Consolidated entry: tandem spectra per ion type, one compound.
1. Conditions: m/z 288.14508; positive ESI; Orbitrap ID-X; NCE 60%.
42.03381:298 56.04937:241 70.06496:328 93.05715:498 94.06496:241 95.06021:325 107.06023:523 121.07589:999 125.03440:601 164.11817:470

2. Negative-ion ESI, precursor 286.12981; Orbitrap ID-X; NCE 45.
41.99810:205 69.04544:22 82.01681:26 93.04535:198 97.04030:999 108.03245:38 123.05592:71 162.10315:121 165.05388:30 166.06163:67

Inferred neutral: 287.1378 from 288.14508 as [M+H]+, 287.1371 from 286.12981 as [M-H]-
Question: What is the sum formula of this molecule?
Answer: C14H17N5O2
Question: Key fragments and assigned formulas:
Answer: from the [M+H]+ precursor, 164.11817 C9H14N3+, 125.03440 C5H5N2O2+, 121.07589 C7H9N2+, 107.06023 C6H7N2+, 70.06496 C4H8N+
Question: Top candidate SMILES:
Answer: Cn1c(C(=O)N2CCN(c3ccncc3)CC2)c[nH]c1=O
